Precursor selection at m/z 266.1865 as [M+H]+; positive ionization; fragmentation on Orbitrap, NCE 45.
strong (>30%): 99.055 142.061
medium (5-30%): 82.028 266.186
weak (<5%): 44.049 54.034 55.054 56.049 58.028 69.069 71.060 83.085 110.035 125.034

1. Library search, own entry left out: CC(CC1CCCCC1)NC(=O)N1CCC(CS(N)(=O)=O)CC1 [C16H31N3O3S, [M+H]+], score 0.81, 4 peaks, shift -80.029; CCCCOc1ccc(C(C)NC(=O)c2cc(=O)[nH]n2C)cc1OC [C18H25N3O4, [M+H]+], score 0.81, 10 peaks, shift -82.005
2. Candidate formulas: C14H23N3O2 (+0.7 ppm), C7H23N9S (-1.8 ppm), C11H24FN3O3 (-3.6 ppm), C9H24ClN7 (+4.0 ppm)
3. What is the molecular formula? C14H23N3O2
4. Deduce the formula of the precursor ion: C14H24N3O2+
5. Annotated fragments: 142.061 C5H8N3O2+; 110.035 C4H4N3O+; 99.055 C4H7N2O+; 82.028 C4H4NO+; 56.049 C3H6N+
6. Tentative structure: CCC(NC(=O)c1cc(=O)[nH]n1C)C1CCCCC1
